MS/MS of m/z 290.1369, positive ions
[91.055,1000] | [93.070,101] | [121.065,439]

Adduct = [M+H]+
Candidate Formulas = C14H18F3NO2 (+2.3 ppm), C12H15N7O2 (+3.1 ppm), C16H19NO4 (-6.2 ppm), C11H19N3O6 (+7.7 ppm), C9H21F2N3O3S (+8.5 ppm); 22 CHNOPSFCl formulas within 10 ppm
Formula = C14H18F3NO2
Fragments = 121.065 C8H9O+, 93.070 C7H9+, 91.055 C7H7+
Diagnostic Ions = 91.055 = benzyl/tropylium
Groups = alcohol; methoxy; tertiary amine; benzene ring; piperidine; trifluoromethyl
Smiles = COc1ccccc1CN1CCC(O)(C(F)(F)F)CC1
Instrument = Bruker timsTOF Pro 2
Collision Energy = 40 eV
Ccs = 158.3
